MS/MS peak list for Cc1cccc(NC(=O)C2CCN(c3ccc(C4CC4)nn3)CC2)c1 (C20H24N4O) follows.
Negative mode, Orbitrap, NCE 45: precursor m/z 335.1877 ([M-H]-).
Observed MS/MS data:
106.0656; 100 | 134.0716; 54 | 202.1339; 3 | 228.1135; 6 | 335.1865; 4
